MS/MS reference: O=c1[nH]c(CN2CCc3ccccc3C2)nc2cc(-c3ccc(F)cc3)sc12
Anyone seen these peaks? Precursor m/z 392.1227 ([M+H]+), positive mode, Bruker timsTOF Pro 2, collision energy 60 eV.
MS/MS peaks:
mass;Relative intensity;label
91.054;0.12;C7H7+
105.070;0.13;C8H9+
115.054;0.10;C9H7+
117.070;0.31;C9H9+
119.086;0.22;C9H11+
129.070;0.04;C10H9+
130.066;0.10;
131.073;0.23;C9H9N+
144.082;0.13;
146.097;1.00;
158.041;0.05;
204.028;0.06;
220.023;0.03;
229.023;0.21;C12H6FN2S+
230.008;0.09;C12H5FNOS+
231.027;0.05;
232.023;0.23;
247.035;0.07;C12H8FN2OS+
259.033;0.08;C13H8FN2OS+
260.040;0.07;
